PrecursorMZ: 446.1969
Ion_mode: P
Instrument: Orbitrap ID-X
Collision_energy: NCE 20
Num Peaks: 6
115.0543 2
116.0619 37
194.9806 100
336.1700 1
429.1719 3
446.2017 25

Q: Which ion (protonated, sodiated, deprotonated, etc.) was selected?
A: [M+H]+
Q: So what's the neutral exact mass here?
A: 445.1896
Q: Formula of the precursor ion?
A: C20H28N7O3S+
Q: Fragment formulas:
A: 429.1719 C20H25N6O3S+, 116.0619 C9H8+
Q: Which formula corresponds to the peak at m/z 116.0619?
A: C9H8+
Q: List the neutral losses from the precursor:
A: H3N (ammonia) to 429.1719
Q: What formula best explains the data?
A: C20H27N7O3S
Q: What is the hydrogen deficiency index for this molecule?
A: 11
Q: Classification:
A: Organoheterocyclic compounds > Diazinanes > Piperazines
Q: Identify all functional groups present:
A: amide, aniline nitrogen, sulfonamide, benzene ring, piperazine, pyrimidine
Q: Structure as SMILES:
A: CCS(=O)(=O)N1CCN(c2ccc(Nc3ncc(C(N)=O)c(NC4CC4)n3)cc2)CC1
Q: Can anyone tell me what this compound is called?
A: Cerdulatinib
